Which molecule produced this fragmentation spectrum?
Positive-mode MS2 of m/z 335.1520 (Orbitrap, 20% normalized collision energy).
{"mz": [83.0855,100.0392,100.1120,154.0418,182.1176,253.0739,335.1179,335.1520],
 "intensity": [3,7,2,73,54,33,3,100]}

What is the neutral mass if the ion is [M+H]+? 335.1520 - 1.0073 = 334.1447 Da.
Accurate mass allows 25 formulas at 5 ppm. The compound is C18H23ClN2O2 (-0.2 ppm, 8 rings plus double bonds).
Key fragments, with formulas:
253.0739 C12H14ClN2O2+, loss of C6H10
182.1176 C10H16NO2+, loss of C8H8ClN
154.0418 C8H9ClN+, loss of C10H15NO2
100.0392 C4H6NO2+, loss of C14H18ClN
Give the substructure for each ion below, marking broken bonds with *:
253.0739 *NC(=O)C1CC(=O)N(c2ccc(C)c(Cl)c2)C1
182.1176 *C(=O)CC(*)C(=O)NC1CCCCC1
154.0418 *CN(*)c1ccc(C)c(Cl)c1
Verdict: Cc1ccc(N2CC(C(=O)NC3CCCCC3)CC2=O)cc1Cl (formula C18H23ClN2O2).
